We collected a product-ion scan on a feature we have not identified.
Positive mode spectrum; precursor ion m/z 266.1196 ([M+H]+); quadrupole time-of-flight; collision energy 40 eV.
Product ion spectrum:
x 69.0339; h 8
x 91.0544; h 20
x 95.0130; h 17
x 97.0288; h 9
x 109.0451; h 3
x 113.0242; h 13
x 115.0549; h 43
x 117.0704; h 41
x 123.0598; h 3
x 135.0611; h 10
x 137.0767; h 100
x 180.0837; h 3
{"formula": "C14H16FNO3", "smiles": "Cc1cc(F)ccc1CCNC(=O)C1(C(=O)O)CC1"}
